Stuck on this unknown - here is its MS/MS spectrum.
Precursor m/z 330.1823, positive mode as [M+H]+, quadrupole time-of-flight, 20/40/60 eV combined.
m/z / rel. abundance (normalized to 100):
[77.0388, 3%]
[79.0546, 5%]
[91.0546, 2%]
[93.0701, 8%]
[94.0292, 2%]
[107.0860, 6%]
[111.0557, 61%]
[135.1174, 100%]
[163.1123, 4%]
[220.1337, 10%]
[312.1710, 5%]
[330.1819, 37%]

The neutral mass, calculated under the [M+H]+ assumption, is 330.1823 - 1.0073 = 329.1750 Da.
Accurate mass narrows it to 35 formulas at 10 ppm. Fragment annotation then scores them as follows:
C15H24FN3O4 -0.2 ppm, 100%
C11H23N9OS +1.2 ppm, 100%
C18H23N3O3 +3.3 ppm, 100%
C13H24ClN7O +5.9 ppm, 100%
Fragment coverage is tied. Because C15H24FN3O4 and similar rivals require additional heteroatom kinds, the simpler C18H23N3O3 is chosen (+3.3 ppm; RDBE 9).
Peak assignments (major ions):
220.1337 C13H18NO2+, loss of C5H6N2O
135.1174 C10H15+, loss of C8H9N3O3
111.0557 C5H7N2O+, loss of C13H17NO2
107.0860 C8H11+, loss of C10H13N3O3
93.0701 C7H9+, loss of C11H15N3O3
Proposed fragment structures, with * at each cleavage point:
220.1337 *C(=O)CNC(=O)C12CC3CC(CC(C3)C1)C2
135.1174 *C12CC3CC(CC(C3)C1)C2
111.0557 *Nc1ncccc1O
Formula C18H23N3O3 - structure O=C(CNC(=O)C12CC3CC(CC(C3)C1)C2)Nc1ncccc1O.
